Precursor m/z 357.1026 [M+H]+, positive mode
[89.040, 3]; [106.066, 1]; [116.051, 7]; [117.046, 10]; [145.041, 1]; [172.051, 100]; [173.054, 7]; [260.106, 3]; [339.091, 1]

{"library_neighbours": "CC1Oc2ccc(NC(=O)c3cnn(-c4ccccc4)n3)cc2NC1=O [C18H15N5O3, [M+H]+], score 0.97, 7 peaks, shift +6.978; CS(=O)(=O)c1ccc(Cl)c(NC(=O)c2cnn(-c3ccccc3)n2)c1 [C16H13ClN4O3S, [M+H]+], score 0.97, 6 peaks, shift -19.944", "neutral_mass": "356.0943", "formula": "C17H16N4O3S", "smiles": "Cc1ccc(S(C)(=O)=O)cc1NC(=O)c1cnn(-c2ccccc2)n1", "instrument": "Bruker timsTOF Pro 2", "collision_energy": "40 eV", "ccs": "192.5"}
